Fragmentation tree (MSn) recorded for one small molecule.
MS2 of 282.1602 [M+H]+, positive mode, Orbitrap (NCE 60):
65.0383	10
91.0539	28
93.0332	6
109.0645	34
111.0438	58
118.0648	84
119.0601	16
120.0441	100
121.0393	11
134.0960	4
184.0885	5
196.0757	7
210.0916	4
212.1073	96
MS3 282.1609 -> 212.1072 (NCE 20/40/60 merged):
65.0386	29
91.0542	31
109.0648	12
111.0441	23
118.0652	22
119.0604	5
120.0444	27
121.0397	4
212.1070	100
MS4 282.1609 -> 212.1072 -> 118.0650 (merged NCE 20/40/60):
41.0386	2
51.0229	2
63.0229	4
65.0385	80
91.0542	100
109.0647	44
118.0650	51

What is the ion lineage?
C17H20N3O+ -(C3H6N2)-> C14H14NO+ -(C6H6O)-> C8H8N+
FORMULA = C17H19N3O
SMILES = Cc1ccc(N(CC2=NCCN2)c2cccc(O)c2)cc1
NAME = phentolamine
